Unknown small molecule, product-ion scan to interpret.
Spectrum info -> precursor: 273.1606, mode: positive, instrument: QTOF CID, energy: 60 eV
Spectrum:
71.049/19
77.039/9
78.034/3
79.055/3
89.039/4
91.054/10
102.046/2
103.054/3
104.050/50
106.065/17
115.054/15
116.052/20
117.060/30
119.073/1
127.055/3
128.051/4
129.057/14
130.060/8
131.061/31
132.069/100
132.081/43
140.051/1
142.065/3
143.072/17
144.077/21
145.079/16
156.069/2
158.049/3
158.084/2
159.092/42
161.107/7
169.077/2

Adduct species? [M+H]+
So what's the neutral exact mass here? 272.1525
Elemental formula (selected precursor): C16H21N2O2+
Main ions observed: 159.092 C10H11N2+, 145.079 C9H9N2+, 143.072 C10H9N+, 132.081 C9H10N+, 132.069 C8H8N2+, 131.061 C8H7N2+, 116.052 C8H6N+, 71.049 C4H7O+
Deduce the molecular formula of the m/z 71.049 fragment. C4H7O+
To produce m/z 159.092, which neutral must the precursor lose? C6H10O2
Which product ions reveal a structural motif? 77.039 = phenyl
MolecularFormula: C16H20N2O2
RDBE: 8
What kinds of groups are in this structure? amide, benzene ring, indole
Give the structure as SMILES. CCn1ccc2cc(NC(=O)CC3CCCO3)ccc21
